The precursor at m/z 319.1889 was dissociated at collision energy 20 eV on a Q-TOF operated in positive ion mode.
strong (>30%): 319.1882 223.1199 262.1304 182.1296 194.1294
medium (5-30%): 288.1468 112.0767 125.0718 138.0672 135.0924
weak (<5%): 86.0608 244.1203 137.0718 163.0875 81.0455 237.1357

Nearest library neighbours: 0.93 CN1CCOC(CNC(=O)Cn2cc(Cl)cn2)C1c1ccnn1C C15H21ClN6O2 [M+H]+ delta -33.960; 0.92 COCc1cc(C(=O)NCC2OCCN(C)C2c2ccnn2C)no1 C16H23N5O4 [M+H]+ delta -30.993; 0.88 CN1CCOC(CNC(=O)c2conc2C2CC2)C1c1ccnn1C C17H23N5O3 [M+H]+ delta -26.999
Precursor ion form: [M+H]+
Candidate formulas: C14H27ClN4O2 (-2.0 ppm), C15H22N6O2 (+3.8 ppm), C10H20F2N10 (-7.6 ppm), C10H22F4N6O (+7.9 ppm), C14H26N2O6 (+8.0 ppm); 22 CHNOPSFCl formulas within 10 ppm
What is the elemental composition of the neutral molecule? C15H22N6O2
Any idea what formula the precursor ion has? C15H23N6O2+
Structure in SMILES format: CN1CCOC(CNC(=O)Cn2cccn2)C1c1ccnn1C
Name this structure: N-{[(2S,3S)-4-methyl-3-(1-methyl-1H-pyrazol-5-yl)morpholin-2-yl]methyl}-2-(1H-pyrazol-1-yl)acetamide
